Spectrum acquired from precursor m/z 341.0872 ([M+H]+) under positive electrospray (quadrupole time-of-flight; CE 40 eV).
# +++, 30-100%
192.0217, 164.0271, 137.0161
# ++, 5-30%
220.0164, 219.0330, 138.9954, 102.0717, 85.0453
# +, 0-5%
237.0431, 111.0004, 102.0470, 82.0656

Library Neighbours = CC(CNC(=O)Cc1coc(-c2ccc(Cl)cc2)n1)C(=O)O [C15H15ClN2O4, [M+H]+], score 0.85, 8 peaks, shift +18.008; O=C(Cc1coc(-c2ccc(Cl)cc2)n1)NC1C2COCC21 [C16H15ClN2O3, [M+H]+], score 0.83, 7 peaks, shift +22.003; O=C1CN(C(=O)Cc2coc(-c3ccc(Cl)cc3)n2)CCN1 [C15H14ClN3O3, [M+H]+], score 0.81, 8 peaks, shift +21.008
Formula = C16H15ClF2N2O2
Fragments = 220.0164 C11H7ClNO2+, 102.0717 C5H9FN+, 85.0453 C5H6F+
Rdbe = 9
Smiles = O=C(Cc1coc(-c2ccc(Cl)cc2)n1)NC1CCC(F)(F)C1
